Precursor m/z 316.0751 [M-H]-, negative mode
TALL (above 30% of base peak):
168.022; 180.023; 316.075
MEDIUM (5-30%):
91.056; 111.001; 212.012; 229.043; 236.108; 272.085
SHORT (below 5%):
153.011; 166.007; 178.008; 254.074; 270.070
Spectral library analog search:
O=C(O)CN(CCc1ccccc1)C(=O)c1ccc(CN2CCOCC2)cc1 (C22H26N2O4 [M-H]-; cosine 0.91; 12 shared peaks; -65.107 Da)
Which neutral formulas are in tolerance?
C17H16ClNO3 (+1.6 ppm), C10H18F2NO6P (-5.1 ppm), C11H16F4NO3P (+6.3 ppm), C11H21Cl2NO5 (+8.5 ppm); 61 CHNOPSFCl formulas within 10 ppm
Molecular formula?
C17H16ClNO3
Write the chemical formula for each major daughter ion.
236.108 C16H14NO-; 212.012 C9H7ClNO3-; 180.023 C9H7ClNO-; 168.022 C8H7ClNO-; 111.001 C6H4Cl-
Tentative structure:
O=C(O)CN(CCc1ccccc1)C(=O)c1ccc(Cl)cc1
Compound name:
2-[1-(4-chlorophenyl)-N-(2-phenylethyl)formamido]acetic acid
Instrument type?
Bruker timsTOF Pro 2
Collision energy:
20 eV
CCS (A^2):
178.7
